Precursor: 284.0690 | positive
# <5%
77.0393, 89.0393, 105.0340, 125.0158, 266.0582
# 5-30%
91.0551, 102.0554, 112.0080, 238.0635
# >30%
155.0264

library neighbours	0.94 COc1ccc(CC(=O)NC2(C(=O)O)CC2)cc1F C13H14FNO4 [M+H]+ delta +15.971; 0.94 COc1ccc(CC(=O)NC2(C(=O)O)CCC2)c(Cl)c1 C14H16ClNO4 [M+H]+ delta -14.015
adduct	[M+H]+
neutral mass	283.0611
formula	C13H14ClNO4
neutral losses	CH2O2 (formic acid (or H2O + CO)) to 238.0635
rdbe	7
smiles	COc1ccc(CC(=O)NC2(C(=O)O)CC2)c(Cl)c1
instrument	Bruker timsTOF Pro 2
collision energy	20/40/60 eV combined
ccs	158.6
